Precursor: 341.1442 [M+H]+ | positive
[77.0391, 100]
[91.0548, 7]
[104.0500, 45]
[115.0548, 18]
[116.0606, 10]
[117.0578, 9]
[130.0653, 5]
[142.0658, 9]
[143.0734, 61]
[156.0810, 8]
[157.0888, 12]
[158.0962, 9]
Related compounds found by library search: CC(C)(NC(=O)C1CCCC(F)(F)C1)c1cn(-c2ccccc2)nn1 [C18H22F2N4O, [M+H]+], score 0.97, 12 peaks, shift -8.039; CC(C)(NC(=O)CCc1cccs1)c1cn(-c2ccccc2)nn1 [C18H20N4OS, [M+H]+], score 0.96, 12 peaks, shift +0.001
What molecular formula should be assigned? C18H20N4OS
Fragment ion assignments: 77.0391 C6H5+
Top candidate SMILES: CC(C)(NC(=O)CCc1ccsc1)c1cn(-c2ccccc2)nn1
Instrument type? Bruker timsTOF Pro 2
Collision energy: 60 eV
CCS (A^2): 180.2
